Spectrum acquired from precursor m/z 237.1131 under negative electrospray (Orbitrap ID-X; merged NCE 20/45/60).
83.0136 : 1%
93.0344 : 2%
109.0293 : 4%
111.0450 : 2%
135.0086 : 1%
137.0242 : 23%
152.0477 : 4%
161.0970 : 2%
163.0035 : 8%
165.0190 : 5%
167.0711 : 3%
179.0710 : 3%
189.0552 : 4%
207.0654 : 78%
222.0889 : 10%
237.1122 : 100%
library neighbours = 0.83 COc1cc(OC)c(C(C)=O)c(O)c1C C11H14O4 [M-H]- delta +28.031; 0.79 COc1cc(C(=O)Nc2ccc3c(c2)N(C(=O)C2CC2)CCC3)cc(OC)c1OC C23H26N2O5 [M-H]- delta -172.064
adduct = [M-H]-
formula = C13H18O4
precursor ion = C13H17O4-
rdbe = 5
class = Carbonyl compounds
np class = Polyketides > Phloroglucinols
smiles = CCCC(=O)c1c(OC)cc(O)c(CC)c1O
name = Deoxyphomalone
reported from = Leptosphaeria etheridgei
